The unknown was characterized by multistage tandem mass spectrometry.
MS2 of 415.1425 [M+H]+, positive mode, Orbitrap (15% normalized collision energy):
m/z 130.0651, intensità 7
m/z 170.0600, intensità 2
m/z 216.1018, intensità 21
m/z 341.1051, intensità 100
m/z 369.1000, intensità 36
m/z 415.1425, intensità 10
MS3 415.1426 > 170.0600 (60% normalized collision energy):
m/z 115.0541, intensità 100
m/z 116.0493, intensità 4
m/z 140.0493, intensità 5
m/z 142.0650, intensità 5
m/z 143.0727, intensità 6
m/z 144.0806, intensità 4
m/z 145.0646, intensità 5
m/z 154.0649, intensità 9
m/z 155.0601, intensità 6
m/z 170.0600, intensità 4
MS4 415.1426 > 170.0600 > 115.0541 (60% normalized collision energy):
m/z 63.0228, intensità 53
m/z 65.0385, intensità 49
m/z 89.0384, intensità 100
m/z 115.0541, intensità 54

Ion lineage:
C22H24ClN2O4+ -(C11H16ClNO3)-> C11H8NO+ -(C2HNO)-> C9H7+
What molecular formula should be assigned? C22H23ClN2O4
Structure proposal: CCOC(=O)C(Cc1c[nH]c2ccccc12)NC(=O)COc1ccc(Cl)c(C)c1
